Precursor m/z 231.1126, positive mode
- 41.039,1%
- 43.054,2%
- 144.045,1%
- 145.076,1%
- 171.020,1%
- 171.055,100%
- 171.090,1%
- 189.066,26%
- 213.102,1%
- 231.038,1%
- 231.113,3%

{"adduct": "[M+H]+", "neutral_mass": "230.1055", "candidate_formulas": "C13H14N2O2 (-0.9 ppm), C8H15ClN6 (+2.8 ppm), C8H17F3N2S (-4.9 ppm); 7 CHNOPSFCl formulas within 5 ppm", "formula": "C13H14N2O2", "smiles": "CC(C)n1ncc(C(=O)O)c1-c1ccccc1", "instrument": "Orbitrap ID-X", "collision_energy": "NCE 30%"}
